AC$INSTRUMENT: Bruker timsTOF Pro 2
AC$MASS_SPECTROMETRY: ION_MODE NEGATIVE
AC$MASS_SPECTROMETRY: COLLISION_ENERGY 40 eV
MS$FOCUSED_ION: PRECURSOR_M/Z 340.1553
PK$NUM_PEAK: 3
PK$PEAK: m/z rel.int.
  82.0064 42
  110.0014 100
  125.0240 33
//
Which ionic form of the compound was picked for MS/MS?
[M-H]-
Elemental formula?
C20H23NO4
Which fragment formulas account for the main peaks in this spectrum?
125.0240 C6H5O3-; 110.0014 C5H2O3-; 82.0064 C4H2O2-
Which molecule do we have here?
N-{[1-(3,4-dimethylphenyl)cyclobutyl]methyl}-5-methoxy-4-oxo-4H-pyran-2-carboxamide
Give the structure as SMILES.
COc1coc(C(=O)NCC2(c3ccc(C)c(C)c3)CCC2)cc1=O
